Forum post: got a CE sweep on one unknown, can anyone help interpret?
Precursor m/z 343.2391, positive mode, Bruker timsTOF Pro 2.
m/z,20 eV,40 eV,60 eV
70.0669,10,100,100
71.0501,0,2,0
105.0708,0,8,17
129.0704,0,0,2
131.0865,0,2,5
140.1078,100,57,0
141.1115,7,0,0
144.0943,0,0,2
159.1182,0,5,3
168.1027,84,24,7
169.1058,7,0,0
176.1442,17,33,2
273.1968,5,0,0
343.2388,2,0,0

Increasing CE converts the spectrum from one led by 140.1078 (C8H14NO+) to one led by 70.0669 (C4H8N+).
ADDUCT: [M+H]+
FRAGMENTS: 176.1442 C12H18N+, 168.1027 C9H14NO2+, 140.1078 C8H14NO+, 105.0708 C8H9+, 70.0669 C4H8N+
FORMULA: C21H30N2O2
SMILES: N1(C(=O)CCC)CCCC1C(=O)N1CCCC1Cc1ccc(C)cc1
